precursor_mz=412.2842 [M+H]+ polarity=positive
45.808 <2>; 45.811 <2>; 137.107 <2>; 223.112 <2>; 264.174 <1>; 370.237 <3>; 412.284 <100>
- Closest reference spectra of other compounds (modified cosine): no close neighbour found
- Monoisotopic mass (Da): 411.2773
- Formula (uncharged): C26H37NO3
- Is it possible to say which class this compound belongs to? Benzenoids > Benzene and substituted derivatives > Diphenylmethanes
- Functional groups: ester; alcohol; tertiary amine; benzene ring
- Resolved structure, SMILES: CC(C)C(=O)Oc1ccc(CO)cc1C(CCN(C(C)C)C(C)C)c1ccccc1
- Compound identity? Fesoterodine
- Instrument: Orbitrap ID-X
- Collision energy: NCE 20%
